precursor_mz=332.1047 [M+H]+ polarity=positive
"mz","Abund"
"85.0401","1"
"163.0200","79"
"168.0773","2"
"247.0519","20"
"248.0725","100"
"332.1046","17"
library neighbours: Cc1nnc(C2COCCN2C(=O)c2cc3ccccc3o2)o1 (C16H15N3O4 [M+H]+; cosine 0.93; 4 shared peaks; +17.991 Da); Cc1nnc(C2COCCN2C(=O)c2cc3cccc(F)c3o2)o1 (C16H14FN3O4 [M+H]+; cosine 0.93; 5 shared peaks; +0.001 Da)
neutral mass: 331.0968
formula: C16H14FN3O4
fragments: 248.0725 C13H11FNO3+; 163.0200 C9H4FO2+
smiles: Cc1nnc(C2COCCN2C(=O)c2cc3cc(F)ccc3o2)o1
instrument: Bruker timsTOF Pro 2
collision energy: 20 eV
ccs: 175.7
